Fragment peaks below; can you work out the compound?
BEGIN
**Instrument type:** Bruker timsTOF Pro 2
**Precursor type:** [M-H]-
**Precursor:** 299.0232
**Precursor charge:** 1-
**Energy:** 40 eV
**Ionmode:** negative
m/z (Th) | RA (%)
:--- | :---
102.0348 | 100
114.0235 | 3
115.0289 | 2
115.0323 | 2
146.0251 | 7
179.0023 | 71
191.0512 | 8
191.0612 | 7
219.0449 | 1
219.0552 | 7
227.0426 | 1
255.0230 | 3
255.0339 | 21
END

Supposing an [M-H]- ion, M works out to 299.0232 + 1.0073 = 300.0305 Da.
Candidates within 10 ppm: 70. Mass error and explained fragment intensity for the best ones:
C15H9ClN2O3 +1.0 ppm, 100%
C14H9N2O4P +1.6 ppm, 99%
C11H10FN2O5P -2.2 ppm, 97%
C6H13F4N2O3PS -5.3 ppm, 100%
The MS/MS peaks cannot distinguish C15H9ClN2O3 from C6H13F4N2O3PS. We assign C15H9ClN2O3 (+1.0 ppm error, RDBE 12).
Explaining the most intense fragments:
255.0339 C14H8ClN2O-, loss of carbon dioxide (CO2)
219.0552 C14H7N2O-, loss of CHClO2
191.0612 C13H7N2-, loss of C2HClO3
179.0023 C8H4ClN2O-, loss of C7H4O2
The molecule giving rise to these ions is O=C(O)c1ccccc1-c1nnc(-c2ccccc2Cl)o1 (C15H9ClN2O3).
